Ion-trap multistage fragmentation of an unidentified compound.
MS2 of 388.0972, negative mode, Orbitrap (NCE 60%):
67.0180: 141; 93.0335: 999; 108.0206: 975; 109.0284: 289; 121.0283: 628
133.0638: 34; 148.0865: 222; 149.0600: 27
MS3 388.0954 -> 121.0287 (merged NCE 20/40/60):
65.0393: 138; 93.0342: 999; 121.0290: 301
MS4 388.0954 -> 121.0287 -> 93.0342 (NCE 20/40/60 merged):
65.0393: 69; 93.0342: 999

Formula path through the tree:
C18H18N3O5S- -(C11H13N3O3S)-> C7H5O2- -(CO)-> C6H5O-
Ion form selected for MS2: [M-H]-
Molecular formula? C18H19N3O5S
Identify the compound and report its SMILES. CC1Oc2ccccc2OC1C(=O)Nc1ccc2c(c1)N(C)S(=O)(=O)N2C
